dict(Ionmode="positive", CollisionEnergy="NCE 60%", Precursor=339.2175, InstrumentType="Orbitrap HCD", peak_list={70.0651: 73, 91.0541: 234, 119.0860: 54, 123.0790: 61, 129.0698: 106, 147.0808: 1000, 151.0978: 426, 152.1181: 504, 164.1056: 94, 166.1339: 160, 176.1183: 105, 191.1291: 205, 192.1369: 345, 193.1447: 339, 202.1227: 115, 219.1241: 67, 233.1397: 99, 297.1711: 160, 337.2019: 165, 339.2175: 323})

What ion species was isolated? [M+H]+. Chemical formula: C20H26N4O. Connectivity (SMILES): Cc1nc(N2CCCC2)nc(C)c1NC(=O)CCCc1ccccc1.
